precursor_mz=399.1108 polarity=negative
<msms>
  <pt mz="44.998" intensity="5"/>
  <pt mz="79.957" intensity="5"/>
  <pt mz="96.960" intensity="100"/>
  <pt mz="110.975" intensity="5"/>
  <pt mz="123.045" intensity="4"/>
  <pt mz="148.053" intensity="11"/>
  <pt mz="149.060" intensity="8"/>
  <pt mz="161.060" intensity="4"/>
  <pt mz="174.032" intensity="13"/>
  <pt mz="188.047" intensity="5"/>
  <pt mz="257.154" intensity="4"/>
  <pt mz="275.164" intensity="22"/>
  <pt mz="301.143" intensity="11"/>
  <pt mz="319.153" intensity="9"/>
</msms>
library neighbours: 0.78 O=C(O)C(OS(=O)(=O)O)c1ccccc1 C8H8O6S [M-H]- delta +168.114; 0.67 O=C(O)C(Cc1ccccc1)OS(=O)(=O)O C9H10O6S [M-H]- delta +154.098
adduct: [M-H]-
neutral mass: 400.1192
formula: C18H24O8S
precursor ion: C18H23O8S-
fragments: 319.153 C18H23O5-; 301.143 C18H21O4-; 275.164 C17H23O3-; 257.154 C17H21O2-; 96.960 HO4S-; 79.957 O3S-
diagnostic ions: 96.960 = hydrogen sulfate; 79.957 = SO3 radical anion
groups: lactone, phenol, alcohol, sulfate ester, benzene ring
smiles: CC1CCCC(O)CCCC=Cc2cc(OS(=O)(=O)O)cc(O)c2C(=O)O1
instrument: Orbitrap ID-X
collision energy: 60% (normalized)
